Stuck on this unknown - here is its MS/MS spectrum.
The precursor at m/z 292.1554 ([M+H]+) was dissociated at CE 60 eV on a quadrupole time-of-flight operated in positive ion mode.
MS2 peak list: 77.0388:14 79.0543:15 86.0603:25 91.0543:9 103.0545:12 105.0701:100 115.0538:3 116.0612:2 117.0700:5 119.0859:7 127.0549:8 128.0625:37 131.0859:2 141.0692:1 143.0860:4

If [M+H]+ is correct, the neutral compound is 292.1554 - 1.0073 = 291.1481 Da.
Note: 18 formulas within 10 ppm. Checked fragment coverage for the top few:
C17H17N5 -0.9 ppm, 87%
C16H21NO4 +3.7 ppm, 98%
C14H18FN5O -4.9 ppm, 98%
C10H22N5O3P +7.2 ppm, 90%
C16H22ClN3 -7.2 ppm, 87%
Coverage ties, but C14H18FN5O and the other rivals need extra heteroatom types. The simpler C16H21NO4 is right (+3.7 ppm; RDBE 7).
Proposed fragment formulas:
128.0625 C10H8+, loss of C6H14NO4
105.0701 C8H9+, loss of C8H13NO4
86.0603 C4H8NO+, loss of C12H14O3
79.0543 C6H7+, loss of C10H15NO4
77.0388 C6H5+, loss of C10H17NO4; phenyl
Structural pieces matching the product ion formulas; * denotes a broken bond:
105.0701 *Cc1ccc(C)cc1
86.0603 *C1COCCN1*
79.0543 *c1ccc(*)cc1
77.0388 *c1ccc(*)cc1
Compound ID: 4-[4-(4-methylphenyl)butanoyl]morpholine-3-carboxylic acid; molecular formula C16H21NO4; SMILES Cc1ccc(CCCC(=O)N2CCOCC2C(=O)O)cc1
